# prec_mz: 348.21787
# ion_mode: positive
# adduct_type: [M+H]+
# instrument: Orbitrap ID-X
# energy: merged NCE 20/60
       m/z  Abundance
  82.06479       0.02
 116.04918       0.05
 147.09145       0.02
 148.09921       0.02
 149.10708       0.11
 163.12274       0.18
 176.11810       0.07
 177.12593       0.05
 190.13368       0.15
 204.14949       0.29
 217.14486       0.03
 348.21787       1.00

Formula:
C21H25N5
Number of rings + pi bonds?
12
Can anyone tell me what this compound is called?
4-{[4-(2-cyclopropyl-5,6-dimethylpyrimidin-4-yl)piperazin-1-yl]methyl}benzonitrile
Identify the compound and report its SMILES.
C1(c2nc(C)c(C)c(N3CCN(Cc4ccc(C#N)cc4)CC3)n2)CC1
